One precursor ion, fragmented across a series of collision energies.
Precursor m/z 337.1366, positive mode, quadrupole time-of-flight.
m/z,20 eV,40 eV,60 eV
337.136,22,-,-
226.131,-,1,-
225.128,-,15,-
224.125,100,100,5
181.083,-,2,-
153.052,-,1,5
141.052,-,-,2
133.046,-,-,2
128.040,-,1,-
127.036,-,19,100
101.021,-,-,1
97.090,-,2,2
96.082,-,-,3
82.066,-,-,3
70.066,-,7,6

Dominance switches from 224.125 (C13H16F2N+) to 127.036 (C7H5F2+) across the collision energy range.
Adduct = [M+H]+
Formula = C17H18F2N2O3
Name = 2-({4-[(2,6-difluorophenyl)methyl]piperidin-1-yl}methyl)-1,3-oxazole-4-carboxylic acid
Smiles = O=C(O)c1coc(CN2CCC(Cc3c(F)cccc3F)CC2)n1
